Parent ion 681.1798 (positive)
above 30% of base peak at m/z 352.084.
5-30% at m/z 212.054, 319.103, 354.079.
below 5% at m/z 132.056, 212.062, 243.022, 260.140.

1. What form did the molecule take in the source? [2M+Na]+
2. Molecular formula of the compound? C15H15N5O2S
3. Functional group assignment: ester; methoxy; thioether; pyridine; imidazole; pyrimidine
4. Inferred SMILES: COC(=O)c1cccn2cc(CSc3nc(C)cc(N)n3)nc12
5. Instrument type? Bruker timsTOF Pro 2
6. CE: 60 eV
7. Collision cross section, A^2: 237.4
